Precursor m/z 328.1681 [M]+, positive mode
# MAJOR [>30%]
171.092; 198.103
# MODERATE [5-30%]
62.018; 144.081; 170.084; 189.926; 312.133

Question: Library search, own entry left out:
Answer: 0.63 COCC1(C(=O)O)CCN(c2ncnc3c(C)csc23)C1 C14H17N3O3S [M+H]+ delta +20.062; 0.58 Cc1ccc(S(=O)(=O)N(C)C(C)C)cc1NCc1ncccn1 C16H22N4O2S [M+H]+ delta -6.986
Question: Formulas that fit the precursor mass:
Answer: C21H20N4 (-0.5 ppm), C14H26F2O6 (-3.3 ppm), C12H29ClN4O2S (-4.0 ppm); 22 CHNOPSFCl formulas within 5 ppm
Question: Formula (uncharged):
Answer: C21H20N4
Question: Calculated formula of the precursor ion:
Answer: C21H20N4+
Question: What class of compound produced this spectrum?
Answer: Organoheterocyclic compounds > Indoles and derivatives > Tryptamines and derivatives
Question: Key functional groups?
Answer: aniline nitrogen, benzene ring, pyridine, indole
Question: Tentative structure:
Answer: c1cnccc1Nc1ccc(NCCc2c[nH]c3ccccc23)cc1
Question: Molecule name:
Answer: Serdemetan
Question: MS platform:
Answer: Orbitrap ID-X
Question: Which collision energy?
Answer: NCE 60
